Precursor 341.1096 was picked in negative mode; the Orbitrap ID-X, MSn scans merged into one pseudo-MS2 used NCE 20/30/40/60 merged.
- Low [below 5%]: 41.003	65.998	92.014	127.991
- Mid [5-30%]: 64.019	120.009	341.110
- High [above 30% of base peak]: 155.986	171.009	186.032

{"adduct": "[M-H]-", "candidate_formulas": "C16H23ClN2O2S (0.0 ppm), C14H16F6N2O (+0.6 ppm), C13H21ClF2N2O4 (+3.2 ppm), C17H15F5N2 (+3.9 ppm), C14H22N4O2S2 (-4.5 ppm); 38 CHNOPSFCl formulas within 5 ppm", "formula": "C16H23ClN2O2S", "fragments": "186.032 C8H9ClNO2-; 171.009 C7H6ClNO2-", "groups": "methoxy, aniline nitrogen, benzene ring, aryl chloride", "smiles": "COc1cc(NC(=S)NC2CCCCCC2)c(OC)cc1Cl"}
